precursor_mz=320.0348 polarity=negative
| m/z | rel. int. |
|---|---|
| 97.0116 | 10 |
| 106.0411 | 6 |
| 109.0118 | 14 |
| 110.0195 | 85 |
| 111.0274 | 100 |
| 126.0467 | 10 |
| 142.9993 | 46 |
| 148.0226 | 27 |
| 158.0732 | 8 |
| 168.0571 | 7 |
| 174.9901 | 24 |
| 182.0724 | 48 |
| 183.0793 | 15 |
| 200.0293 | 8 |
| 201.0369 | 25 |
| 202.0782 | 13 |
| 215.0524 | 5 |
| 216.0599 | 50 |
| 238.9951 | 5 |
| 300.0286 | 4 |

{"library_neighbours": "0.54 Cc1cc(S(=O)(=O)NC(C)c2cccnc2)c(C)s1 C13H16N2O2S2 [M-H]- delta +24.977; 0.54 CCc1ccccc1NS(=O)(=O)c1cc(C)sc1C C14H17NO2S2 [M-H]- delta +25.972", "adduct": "[M-H]-", "formula": "C11H13F2N3O2S2", "fragments": "300.0286 C11H11FN3O2S2-, 238.9951 C9H7N2O2S2-, 174.9901 C6H7O2S2-, 126.0467 C5H5FN3-, 111.0274 C6H7S-, 109.0118 C6H5S-, 106.0411 C5H4N3-, 97.0116 C5H5S-", "neutral_losses": "FH (hydrogen fluoride) to 300.0286", "rdbe": "6", "smiles": "Cc1cc(S(=O)(=O)Nc2c(C(F)F)n[nH]c2C)c(C)s1", "instrument": "Bruker timsTOF Pro 2", "collision_energy": "40 eV", "ccs": "161.9"}
